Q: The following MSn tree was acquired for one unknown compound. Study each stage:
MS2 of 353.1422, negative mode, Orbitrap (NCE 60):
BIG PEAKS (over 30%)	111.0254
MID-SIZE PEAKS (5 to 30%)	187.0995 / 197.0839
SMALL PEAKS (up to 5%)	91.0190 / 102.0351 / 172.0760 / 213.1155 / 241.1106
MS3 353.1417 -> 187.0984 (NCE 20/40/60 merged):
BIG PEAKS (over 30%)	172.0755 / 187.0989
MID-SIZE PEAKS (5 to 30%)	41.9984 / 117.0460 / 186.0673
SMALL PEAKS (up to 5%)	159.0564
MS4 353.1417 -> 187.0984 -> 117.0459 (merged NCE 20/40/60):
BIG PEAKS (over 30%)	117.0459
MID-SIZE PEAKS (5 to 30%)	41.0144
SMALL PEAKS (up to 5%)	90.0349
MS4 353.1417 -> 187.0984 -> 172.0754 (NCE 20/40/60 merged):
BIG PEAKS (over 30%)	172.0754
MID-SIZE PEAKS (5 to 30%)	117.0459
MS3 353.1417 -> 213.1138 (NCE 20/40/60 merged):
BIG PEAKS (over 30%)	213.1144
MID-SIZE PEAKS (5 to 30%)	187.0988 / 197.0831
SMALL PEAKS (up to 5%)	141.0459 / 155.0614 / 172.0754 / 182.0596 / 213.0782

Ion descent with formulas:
C19H18FN4O2- -(C9H7FO2)-> C10H11N4- -(CH3)-> C9H8N4-
C19H18FN4O2- -(C7H5FO2)-> C12H13N4-
ADDUCT: [M-H]-
FORMULA: C19H19FN4O2
SMILES: CCc1nc(-c2ccccc2NC(=O)C(C)Oc2ccccc2F)n[nH]1
